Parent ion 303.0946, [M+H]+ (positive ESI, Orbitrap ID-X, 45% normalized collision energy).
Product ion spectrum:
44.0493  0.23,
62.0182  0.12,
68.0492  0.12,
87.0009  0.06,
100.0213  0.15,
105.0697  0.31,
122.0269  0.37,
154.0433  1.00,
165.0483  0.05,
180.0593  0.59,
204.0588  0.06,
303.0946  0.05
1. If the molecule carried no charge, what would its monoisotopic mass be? 302.0871
2. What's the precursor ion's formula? C11H19N4O2S2+
3. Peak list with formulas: 204.0588 C10H10N3S+, 180.0593 C8H10N3S+, 154.0433 C6H8N3S+, 122.0269 C3H8NO2S+, 100.0213 C4H6NS+, 87.0009 C2H3N2S+, 68.0492 C4H6N+, 44.0493 C2H6N+
4. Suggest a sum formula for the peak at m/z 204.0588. C10H10N3S+
5. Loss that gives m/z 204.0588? CH9NO2S
6. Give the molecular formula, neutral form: C11H18N4O2S2
7. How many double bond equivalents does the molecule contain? 5
8. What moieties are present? aniline nitrogen, sulfonamide
9. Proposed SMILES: CN(CC1CN(c2nc(C3CC3)ns2)C1)S(C)(=O)=O
